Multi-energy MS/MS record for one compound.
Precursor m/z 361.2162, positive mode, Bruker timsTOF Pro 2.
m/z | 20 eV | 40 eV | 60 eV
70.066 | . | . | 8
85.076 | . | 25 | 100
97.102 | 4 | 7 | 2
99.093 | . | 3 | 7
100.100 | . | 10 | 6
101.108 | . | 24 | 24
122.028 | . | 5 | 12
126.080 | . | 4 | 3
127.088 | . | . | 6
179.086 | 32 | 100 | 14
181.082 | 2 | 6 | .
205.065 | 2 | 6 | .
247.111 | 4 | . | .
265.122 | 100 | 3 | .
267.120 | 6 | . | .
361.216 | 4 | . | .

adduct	[M+H]+
fragments	265.122 C10H21N2O4S+; 122.028 C3H8NO2S+; 101.108 C5H13N2+
formula	C17H32N2O4S
smiles	CCC(OC1CCCC(C)C1)C(=O)N1CCN(S(C)(=O)=O)C(C)C1
